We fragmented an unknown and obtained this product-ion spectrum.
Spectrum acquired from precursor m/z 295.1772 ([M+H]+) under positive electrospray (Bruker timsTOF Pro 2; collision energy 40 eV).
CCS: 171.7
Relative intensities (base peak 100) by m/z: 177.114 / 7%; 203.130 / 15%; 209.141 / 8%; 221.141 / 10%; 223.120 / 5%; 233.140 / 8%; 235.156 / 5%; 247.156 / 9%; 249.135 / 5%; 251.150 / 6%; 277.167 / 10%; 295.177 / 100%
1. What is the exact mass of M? 294.1692
2. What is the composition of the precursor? C14H23N4O3+
3. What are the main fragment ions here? 277.167 C14H21N4O2+, 251.150 C12H19N4O2+, 247.156 C13H19N4O+, 233.140 C12H17N4O+, 221.141 C11H17N4O+, 209.141 C10H17N4O+, 203.130 C11H15N4+, 177.114 C9H13N4+
4. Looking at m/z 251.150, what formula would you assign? C12H19N4O2+
5. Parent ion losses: H2O (water) to 277.167
6. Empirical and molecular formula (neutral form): C14H22N4O3
7. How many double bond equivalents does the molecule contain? 6
8. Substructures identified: alcohol; piperidine; pyrimidine
9. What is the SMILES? OCC1CCCN(c2cc(NC3COCC3O)ncn2)C1
